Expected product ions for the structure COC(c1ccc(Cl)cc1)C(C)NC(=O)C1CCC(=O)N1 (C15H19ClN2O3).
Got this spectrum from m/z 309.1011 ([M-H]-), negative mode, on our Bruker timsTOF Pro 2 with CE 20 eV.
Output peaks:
[109.0414] 12; [127.0517] 86; [140.0031] 15; [153.0673] 30; [206.0381] 9; [236.0477] 3; [277.0752] 61; [309.1018] 100
Ion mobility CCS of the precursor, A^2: 174.2
